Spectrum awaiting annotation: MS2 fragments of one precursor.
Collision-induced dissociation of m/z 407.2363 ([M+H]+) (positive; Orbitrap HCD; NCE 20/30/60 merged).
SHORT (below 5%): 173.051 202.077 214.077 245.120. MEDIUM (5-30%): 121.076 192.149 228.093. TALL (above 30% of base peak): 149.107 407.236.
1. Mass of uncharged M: 406.2281
2. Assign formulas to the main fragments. 228.093 C13H11FN3+, 192.149 C11H18N3+, 149.107 C9H13N2+, 121.076 C7H9N2+
3. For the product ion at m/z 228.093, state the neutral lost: C10H17N3
4. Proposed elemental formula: C23H27FN6
5. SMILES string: CN(Cc1c2c(nn1C)CCCC2)C1CN(c2ccc(-c3ccc(F)cc3)nn2)C1
